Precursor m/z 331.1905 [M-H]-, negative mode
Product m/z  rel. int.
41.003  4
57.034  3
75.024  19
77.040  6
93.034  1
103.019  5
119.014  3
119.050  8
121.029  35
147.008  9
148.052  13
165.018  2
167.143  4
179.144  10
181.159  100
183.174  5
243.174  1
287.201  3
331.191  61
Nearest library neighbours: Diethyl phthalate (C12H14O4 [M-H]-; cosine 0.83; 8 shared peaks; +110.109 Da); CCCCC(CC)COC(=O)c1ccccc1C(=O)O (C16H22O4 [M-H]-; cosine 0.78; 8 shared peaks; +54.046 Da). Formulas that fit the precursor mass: C21H29FS (+1.1 ppm), C13H25FN6O3 (+1.7 ppm), C18H30F2OS (-2.3 ppm), C20H28O4 (-3.0 ppm); 11 CHNOPSFCl formulas within 5 ppm. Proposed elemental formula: C20H28O4. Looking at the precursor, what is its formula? C20H27O4-. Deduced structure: CCCCC1CCC(C(C)OC(=O)c2ccccc2C(=O)O)CC1. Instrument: Orbitrap ID-X, MSn scans merged into one pseudo-MS2. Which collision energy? stepped or merged NCE 20/30/40/60.
